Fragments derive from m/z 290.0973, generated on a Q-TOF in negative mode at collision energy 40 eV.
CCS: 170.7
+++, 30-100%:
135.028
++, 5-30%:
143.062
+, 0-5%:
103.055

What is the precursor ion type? [M-H]-. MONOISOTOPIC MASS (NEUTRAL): 291.1041. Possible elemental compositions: C9H20F2NO5P (-0.5 ppm), C10H20ClF2NO4 (-1.1 ppm), C14H17N3O2S (+1.5 ppm), C6H16ClF2N7O2 (+8.1 ppm), C14H14FN3O3 (+9.1 ppm); 36 CHNOPSFCl formulas within 10 ppm. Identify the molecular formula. C14H17N3O2S. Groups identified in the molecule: carboxylic acid; benzene ring. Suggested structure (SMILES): CC(C)c1nsc(NC(Cc2ccccc2)C(=O)O)n1.
